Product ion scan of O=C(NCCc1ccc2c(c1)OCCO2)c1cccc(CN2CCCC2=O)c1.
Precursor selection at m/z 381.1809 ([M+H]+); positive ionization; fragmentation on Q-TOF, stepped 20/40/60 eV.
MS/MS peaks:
big peaks [over 30%] | 119.049 [C8H7O+],163.076 [C10H11O2+],202.087 [C12H12NO2+],381.181 [C22H25N2O4+]
mid-size peaks [5 to 30%] | 91.054 [C7H7+]
small peaks [up to 5%] | 98.060 [C5H8NO+],174.091 [C11H12NO+]
